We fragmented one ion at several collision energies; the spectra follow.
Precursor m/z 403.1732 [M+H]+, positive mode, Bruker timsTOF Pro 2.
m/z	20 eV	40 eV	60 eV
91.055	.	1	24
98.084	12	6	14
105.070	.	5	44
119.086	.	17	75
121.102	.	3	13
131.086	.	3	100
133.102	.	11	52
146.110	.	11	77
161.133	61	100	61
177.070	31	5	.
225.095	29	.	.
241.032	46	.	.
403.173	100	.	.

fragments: 225.095 C12H17O2S+; 161.133 C12H17+; 146.110 C11H14+; 105.070 C8H9+; 98.084 C5H10N2+
formula: C18H30N2O4S2
smiles: Cc1cc(C(C)(C)C)cc(C)c1S(=O)(=O)N1CCCN(S(C)(=O)=O)CC1
